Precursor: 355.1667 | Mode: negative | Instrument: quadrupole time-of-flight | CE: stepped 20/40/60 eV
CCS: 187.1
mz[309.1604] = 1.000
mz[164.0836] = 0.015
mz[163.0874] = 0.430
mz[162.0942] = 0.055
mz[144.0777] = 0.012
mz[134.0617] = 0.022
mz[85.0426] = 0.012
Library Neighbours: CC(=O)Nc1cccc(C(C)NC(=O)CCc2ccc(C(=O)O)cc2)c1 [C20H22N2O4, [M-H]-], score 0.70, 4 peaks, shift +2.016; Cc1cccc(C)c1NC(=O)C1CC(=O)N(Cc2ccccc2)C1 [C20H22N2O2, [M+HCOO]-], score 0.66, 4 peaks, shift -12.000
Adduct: [M+HCOO]-
Candidate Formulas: C19H22N2O2 (+1.2 ppm), C11H27ClN6S (-6.9 ppm), C12H27FN4S2 (+7.7 ppm), C16H26N2O2S (-9.7 ppm), C15H18N8 (+9.8 ppm); 26 CHNOPSFCl formulas within 10 ppm
Formula: C19H22N2O2
Smiles: CC(CC(=O)NCCNC(=O)c1ccccc1)c1ccccc1
